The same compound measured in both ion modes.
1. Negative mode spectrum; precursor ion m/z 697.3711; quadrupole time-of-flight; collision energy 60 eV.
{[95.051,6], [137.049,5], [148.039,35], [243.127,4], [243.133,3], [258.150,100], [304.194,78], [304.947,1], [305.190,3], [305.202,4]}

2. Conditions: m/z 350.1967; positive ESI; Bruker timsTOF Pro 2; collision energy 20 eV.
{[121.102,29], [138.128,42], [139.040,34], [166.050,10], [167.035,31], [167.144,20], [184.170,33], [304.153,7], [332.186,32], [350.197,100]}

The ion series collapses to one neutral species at 349.1892 from 697.3711 as [2M-H]-; 349.1894 from 350.1967 as [M+H]+.
Q: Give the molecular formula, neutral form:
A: C19H27NO5
Q: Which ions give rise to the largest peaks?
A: from the [2M-H]- precursor, 304.194 C18H26NO3-, 258.150 C16H20NO2-, 148.039 C8H6NO2-, 137.049 C7H7NO2-, 95.051 C6H7O-
Q: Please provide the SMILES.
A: CCOC1CC(NC(=O)c2c(C)coc2CC(=O)O)C12CCCCC2
